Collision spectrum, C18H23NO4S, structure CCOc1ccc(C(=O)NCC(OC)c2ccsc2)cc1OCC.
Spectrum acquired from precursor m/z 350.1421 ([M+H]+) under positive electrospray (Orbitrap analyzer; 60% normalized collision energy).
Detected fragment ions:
**abundant** 137.0230,165.0544 [C9H9O3+]
**less abundant** 193.0857 [C11H13O3+]
**low abundance** 81.0331,127.0386
